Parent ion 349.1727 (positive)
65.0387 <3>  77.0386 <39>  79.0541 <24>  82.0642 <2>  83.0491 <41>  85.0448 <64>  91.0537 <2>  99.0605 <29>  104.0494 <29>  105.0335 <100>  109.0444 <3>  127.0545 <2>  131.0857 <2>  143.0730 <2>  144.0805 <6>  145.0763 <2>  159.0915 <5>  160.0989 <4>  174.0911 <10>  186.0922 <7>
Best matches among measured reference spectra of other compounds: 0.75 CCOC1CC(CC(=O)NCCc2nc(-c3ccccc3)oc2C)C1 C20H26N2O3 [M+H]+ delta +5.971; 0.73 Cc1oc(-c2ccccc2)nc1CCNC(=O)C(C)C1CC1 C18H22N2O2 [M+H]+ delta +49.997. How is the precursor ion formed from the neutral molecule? [M+H]+. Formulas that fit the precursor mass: C19H22F2N2O2 (+1.4 ppm), C17H27F2O3P (-3.3 ppm), C16H29ClN2O2S (+4.6 ppm); 56 CHNOPSFCl formulas within 10 ppm. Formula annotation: C19H22F2N2O2. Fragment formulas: 105.0335 C7H5O+, 85.0448 C5H6F+, 83.0491 C5H7O+. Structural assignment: Cc1oc(-c2ccccc2)nc1CCNC(=O)CC1CCC(F)(F)C1. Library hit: 2-(3,3-difluorocyclopentyl)-N-[2-(5-methyl-2-phenyl-1,3-oxazol-4-yl)ethyl]acetamide. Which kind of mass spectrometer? Bruker timsTOF Pro 2. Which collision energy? 60 eV. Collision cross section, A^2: 181.2.
